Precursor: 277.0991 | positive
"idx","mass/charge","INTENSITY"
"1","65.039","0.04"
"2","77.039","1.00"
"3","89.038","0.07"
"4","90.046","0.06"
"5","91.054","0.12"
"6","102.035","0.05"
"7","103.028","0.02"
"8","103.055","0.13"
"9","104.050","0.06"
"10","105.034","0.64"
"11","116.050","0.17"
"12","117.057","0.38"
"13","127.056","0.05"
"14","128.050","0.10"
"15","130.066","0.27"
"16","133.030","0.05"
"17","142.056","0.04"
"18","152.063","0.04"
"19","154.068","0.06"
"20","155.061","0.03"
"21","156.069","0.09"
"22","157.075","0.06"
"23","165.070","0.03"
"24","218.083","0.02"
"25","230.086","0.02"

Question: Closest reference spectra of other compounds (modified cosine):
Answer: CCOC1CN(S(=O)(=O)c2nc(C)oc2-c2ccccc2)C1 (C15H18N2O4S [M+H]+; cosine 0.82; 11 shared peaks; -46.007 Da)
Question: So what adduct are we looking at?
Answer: [M+H-NH3]+
Question: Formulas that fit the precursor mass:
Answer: C11H17F2N3O4 (-1.2 ppm), C11H21Cl2N5 (+3.3 ppm), C13H21ClFNO3 (-3.5 ppm), C11H20ClF4NO (+4.8 ppm), C17H15N3O2 (+6.6 ppm); 28 CHNOPSFCl formulas within 10 ppm
Question: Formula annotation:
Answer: C17H15N3O2
Question: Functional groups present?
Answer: amide, benzene ring, pyrazole
Question: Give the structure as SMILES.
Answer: c1(COc2ccccc2C(N)=O)ccn(-c2ccccc2)n1
Question: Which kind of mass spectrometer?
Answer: Bruker timsTOF Pro 2
Question: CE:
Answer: 60 eV
Question: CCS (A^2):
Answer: 159.9
